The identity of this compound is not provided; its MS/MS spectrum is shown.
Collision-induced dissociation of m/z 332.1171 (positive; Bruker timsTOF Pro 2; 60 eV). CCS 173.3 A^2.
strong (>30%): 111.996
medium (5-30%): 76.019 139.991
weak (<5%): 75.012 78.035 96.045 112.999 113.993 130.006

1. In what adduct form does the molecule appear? [M+H]+
2. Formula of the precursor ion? C17H19ClN3O2+
3. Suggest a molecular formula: C17H18ClN3O2
4. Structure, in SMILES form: O=C(c1ccc(Cl)cn1)N1CCC(COc2ccccn2)CC1
